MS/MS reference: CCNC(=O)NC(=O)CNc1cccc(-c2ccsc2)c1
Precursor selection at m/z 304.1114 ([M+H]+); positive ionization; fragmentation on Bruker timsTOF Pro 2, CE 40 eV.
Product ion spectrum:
mz,intensity
188.054,100
160.035,8
190.050,7
129.067,6
154.066,3
159.027,3
115.055,2
CCS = 177.2
